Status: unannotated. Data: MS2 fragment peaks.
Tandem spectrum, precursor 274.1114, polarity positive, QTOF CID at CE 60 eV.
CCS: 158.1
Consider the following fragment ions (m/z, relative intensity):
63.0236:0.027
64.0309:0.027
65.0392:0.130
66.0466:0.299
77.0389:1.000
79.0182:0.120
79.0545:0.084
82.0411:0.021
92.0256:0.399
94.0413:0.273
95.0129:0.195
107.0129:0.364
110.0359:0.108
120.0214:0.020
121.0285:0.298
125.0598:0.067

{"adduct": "[M+H]+", "diagnostic_ions": "77.0389 = phenyl", "formula": "C12H19NO4S", "smiles": "CCN(CC)S(=O)(=O)c1ccc(OC)c(OC)c1"}
